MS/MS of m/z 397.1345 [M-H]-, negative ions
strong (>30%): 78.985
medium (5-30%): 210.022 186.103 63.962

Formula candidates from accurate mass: C20H22N4O3S (+1.3 ppm), C17H29ClFO5P (-1.9 ppm), C19H24ClFN2O4 (+2.3 ppm), C11H23ClN8O6 (-2.8 ppm), C12H26F4N4O2S2 (-3.9 ppm); 78 CHNOPSFCl formulas within 5 ppm
So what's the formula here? C20H22N4O3S
Assign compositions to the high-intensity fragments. 210.022 C9H8NO3S-; 186.103 C11H12N3-; 78.985 CH3O2S-; 63.962 O2S-
Ring/double-bond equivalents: 12
Which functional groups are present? sulfone; urea; benzene ring; pyrazole
Proposed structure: Cc1nn(C)c(NC(=O)Nc2ccc(CS(C)(=O)=O)cc2)c1-c1ccccc1
Instrument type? Orbitrap ID-X
Which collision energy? NCE 20%
